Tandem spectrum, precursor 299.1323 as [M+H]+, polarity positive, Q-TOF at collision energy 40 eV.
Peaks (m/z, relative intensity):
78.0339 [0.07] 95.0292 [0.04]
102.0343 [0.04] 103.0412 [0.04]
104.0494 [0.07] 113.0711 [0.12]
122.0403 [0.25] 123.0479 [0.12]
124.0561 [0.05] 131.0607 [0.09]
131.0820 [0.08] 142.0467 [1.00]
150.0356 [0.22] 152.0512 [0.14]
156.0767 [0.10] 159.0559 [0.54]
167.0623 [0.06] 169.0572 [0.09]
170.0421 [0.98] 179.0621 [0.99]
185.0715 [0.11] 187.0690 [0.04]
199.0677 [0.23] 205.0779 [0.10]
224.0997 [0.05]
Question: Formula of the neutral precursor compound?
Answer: C13H16F2N4O2
Question: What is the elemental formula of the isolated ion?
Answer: C13H17F2N4O2+
Question: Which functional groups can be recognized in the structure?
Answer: amide, urea, pyridine
Question: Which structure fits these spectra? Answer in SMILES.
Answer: CNC(=O)NC1CN(C(=O)c2ccc(C(C)(F)F)nc2)C1
